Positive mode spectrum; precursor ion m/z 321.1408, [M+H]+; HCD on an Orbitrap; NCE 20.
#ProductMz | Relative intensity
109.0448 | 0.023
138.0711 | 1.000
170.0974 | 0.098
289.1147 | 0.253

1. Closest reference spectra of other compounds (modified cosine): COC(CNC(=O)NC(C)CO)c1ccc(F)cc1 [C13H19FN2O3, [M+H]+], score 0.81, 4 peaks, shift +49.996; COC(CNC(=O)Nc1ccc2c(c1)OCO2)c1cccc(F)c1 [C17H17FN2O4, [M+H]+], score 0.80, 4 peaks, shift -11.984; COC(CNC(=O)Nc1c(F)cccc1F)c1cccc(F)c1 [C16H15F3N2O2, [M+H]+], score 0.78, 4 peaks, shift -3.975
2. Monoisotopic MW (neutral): 320.1336
3. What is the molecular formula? C17H18F2N2O2
4. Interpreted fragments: 289.1147 C16H15F2N2O+, 170.0974 C9H13FNO+, 138.0711 C8H9FN+
5. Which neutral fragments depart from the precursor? CH4O (methanol) to 289.1147
6. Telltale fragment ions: 109.0448 = fluorobenzyl
7. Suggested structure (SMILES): COC(CNC(=O)NCc1ccc(F)cc1)c1cccc(F)c1
